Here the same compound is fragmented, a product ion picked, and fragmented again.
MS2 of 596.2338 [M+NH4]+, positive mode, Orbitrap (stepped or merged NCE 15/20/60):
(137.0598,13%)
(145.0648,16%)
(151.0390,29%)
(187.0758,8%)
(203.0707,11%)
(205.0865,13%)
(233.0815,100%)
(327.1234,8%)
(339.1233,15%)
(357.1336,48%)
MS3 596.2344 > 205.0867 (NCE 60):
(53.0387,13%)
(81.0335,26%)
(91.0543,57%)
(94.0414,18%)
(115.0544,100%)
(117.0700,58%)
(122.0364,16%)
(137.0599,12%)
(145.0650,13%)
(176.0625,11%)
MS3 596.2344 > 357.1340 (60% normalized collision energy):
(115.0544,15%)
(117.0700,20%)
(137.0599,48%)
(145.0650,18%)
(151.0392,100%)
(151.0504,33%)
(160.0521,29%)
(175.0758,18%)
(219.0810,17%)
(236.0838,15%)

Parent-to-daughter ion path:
C28H38NO13+ -(C16H25NO10)-> C12H13O3+
C28H38NO13+ -(C8H17NO7)-> C20H21O6+
{"formula": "C28H34O13", "class": "Lignan glycosides", "np_class": "Shikimates and Phenylpropanoids / Lignans / Furofuranoid lignans", "name": "8-Hydroxypinoresinol-acetat", "smiles": "COc1cc(C2OCC3(OC(C)=O)C(c4ccc(OC5OC(CO)C(O)C(O)C5O)c(OC)c4)OCC23)ccc1O", "main_family": "Oleaceae"}
